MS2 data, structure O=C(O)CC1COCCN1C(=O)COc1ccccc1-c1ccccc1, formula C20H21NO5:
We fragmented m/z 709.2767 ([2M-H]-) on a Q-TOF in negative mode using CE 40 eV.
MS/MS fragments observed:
	354.134 88 [C20H20NO5-]
	310.144 22 [C19H20NO3-]
	252.103 11 [C16H14NO2-]
	194.098 4 [C14H12N-]
	169.066 100 [C12H9O-]
	144.067 7 [C6H10NO3-]
CCS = 257.6
